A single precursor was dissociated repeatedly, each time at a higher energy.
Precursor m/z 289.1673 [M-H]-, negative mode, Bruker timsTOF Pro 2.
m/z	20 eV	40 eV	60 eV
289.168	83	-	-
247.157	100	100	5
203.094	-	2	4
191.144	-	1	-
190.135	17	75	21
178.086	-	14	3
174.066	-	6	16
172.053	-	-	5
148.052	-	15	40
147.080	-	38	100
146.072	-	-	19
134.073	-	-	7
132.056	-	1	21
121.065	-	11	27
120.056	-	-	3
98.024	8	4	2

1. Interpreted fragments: 247.157 C13H19N4O-; 190.135 C11H16N3-; 174.066 C9H8N3O-; 148.052 C7H6N3O-; 146.072 C8H8N3-; 132.056 C7H6N3-
2. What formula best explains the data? C15H22N4O2
3. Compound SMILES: CC(=O)NCC(=O)Nc1cnc(N2CCCCC2)c(C)c1
